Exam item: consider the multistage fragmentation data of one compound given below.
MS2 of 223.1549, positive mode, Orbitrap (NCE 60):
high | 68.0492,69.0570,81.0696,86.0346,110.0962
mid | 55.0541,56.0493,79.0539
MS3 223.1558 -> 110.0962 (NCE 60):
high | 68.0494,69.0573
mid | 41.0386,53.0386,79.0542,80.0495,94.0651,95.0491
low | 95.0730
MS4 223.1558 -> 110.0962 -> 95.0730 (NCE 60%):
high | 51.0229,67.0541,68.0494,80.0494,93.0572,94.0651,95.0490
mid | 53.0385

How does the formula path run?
C11H19N4O+ -(C4H7N3O)-> C7H12N+ -(CH3)-> C6H9N+
1. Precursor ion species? [M+H]+
2. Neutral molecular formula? C11H18N4O
3. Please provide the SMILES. CCn1c(C2NCCC2C2CC2)n[nH]c1=O
